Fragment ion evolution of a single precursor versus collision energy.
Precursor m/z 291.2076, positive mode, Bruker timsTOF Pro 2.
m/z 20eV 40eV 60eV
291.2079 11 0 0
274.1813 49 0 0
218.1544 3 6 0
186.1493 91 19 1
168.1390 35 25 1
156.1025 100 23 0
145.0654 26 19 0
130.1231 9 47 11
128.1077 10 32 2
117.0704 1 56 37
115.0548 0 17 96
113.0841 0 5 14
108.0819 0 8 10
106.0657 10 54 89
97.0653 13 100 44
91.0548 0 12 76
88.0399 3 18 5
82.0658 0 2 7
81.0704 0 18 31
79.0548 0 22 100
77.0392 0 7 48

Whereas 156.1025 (C8H14NO2+) is the most intense fragment under gentle conditions, 79.0548 (C6H7+) prevails under harsh ones.
Precursor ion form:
[M+H]+
What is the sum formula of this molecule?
C17H26N2O2
What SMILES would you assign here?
CC(C(=O)N(C)CC1CCCCO1)C(N)c1ccccc1
What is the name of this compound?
3-amino-N,2-dimethyl-N-[(oxan-2-yl)methyl]-3-phenylpropanamide
